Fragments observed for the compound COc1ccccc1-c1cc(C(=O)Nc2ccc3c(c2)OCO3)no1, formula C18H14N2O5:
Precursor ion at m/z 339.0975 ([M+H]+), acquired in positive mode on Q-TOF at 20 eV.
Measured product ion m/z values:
S above 30% of base peak at m/z 135.0451, 164.0348 [C8H6NO3+], 201.0305 [C10H5N2O3+], 202.0471, 309.0872 [C17H13N2O4+], 339.0976 [C18H15N2O5+].
M 5-30% at m/z 137.0234, 173.0355 [C9H5N2O2+], 281.0916 [C16H13N2O3+], 284.0915, 321.0866 [C18H13N2O4+].
W below 5% at m/z 148.0404 [C8H6NO2+], 176.0714 [C10H10NO2+], 268.0982.
